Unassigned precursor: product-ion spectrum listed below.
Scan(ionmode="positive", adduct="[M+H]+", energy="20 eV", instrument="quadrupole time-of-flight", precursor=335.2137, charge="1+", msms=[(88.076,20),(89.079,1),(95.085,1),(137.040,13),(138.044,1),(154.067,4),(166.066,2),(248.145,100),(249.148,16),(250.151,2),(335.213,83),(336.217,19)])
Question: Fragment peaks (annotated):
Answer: 248.145 C15H19FNO+; 154.067 C8H9FNO+; 137.040 C8H6FO+; 88.076 C4H10NO+
Question: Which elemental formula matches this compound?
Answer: C19H27FN2O2
Question: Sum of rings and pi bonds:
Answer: 7
Question: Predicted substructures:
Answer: amide, tertiary amine, benzene ring, morpholine, aryl fluoride
Question: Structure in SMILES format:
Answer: C1CN(C2(CNC(=O)c3ccc(C)c(F)c3)CCCCC2)CCO1
